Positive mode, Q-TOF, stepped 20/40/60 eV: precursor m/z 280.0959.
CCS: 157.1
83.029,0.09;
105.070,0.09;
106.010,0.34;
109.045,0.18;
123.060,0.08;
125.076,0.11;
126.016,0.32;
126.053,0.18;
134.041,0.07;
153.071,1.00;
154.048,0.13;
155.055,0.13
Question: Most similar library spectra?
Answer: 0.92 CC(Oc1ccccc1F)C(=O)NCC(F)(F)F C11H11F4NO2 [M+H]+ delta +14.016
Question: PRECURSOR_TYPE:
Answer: [M+H]+
Question: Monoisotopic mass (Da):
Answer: 279.0882
Question: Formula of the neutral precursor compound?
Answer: C12H13F4NO2
Question: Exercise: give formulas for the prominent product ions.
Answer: 153.071 C9H10FO+, 126.016 C3H3F3NO+, 106.010 C3H2F2NO+
Question: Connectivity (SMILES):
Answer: Cc1ccc(F)c(OC(C)C(=O)NCC(F)(F)F)c1
